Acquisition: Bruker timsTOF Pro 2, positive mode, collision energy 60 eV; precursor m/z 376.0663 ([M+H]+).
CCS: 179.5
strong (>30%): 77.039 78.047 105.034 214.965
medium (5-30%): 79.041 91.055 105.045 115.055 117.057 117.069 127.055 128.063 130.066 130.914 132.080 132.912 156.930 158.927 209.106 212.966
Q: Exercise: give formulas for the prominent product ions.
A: 212.966 C7H6BrN2O+; 130.066 C9H8N+; 128.063 C10H8+; 117.069 C9H9+; 105.034 C7H5O+; 91.055 C7H7+; 78.047 C6H6+; 77.039 C6H5+
Q: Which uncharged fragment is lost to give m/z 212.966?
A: C10H13NO
Q: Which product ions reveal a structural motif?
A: 91.055 = benzyl/tropylium; 77.039 = phenyl
Q: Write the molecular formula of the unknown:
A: C17H18BrN3O2
Q: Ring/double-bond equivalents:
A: 10
Q: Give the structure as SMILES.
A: O=C(c1[nH]nc(C2CC2)c1Br)N1CCOC(c2ccccc2)C1
